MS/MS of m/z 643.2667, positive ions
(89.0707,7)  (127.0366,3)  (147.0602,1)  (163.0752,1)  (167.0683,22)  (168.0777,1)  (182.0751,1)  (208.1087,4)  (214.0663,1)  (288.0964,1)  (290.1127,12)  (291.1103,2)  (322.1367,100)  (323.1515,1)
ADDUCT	[2M+H]+
FORMULA	C16H17F2N3O2
PRECURSOR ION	C32H35F4N6O4+
FRAGMENTS	322.1367 C16H18F2N3O2+
SMILES	COCc1nc(O)cc(N2CCCC2c2ccc(F)cc2F)n1
INSTRUMENT	Bruker timsTOF Pro 2
COLLISION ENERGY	60 eV
CCS	237.3
